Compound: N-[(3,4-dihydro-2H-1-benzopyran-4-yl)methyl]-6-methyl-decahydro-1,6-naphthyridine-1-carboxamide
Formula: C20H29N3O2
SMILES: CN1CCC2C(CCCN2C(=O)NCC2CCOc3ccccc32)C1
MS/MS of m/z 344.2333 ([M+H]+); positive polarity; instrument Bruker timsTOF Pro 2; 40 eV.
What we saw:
High, > 30 %: 155.155 [C9H19N2+] 181.134 [C10H17N2O+]
Mid, 5–30 %: 110.097 [C7H12N+] 112.112 [C7H14N+] 124.113 [C8H14N+] 127.088 [C6H11N2O+] 147.081 [C10H11O+] 163.124 [C10H15N2+]
